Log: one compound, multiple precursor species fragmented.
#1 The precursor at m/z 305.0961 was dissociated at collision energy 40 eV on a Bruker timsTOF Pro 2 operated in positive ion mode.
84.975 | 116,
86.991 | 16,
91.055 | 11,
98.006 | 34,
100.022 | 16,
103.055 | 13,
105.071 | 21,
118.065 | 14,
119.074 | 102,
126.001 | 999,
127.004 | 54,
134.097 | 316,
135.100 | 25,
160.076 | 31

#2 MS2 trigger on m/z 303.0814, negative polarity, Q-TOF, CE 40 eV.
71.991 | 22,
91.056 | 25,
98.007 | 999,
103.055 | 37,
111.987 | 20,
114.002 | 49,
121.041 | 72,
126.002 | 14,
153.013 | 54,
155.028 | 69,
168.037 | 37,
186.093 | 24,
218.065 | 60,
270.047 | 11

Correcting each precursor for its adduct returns 304.0888 from 305.0961 as [M+H]+, 304.0887 from 303.0814 as [M-H]-.
formula: C15H16N2O3S
fragments: from the [M-H]- precursor, 168.037 C7H8N2OS-, 155.028 C6H7N2OS-, 153.013 C6H5N2OS-, 114.002 C4H4NOS-, 98.007 C4H4NS-
smiles: Cc1nscc1C(=O)N(C)C(Cc1ccccc1)C(=O)O
name: 2-[N-methyl-1-(3-methyl-1,2-thiazol-4-yl)formamido]-3-phenylpropanoic acid
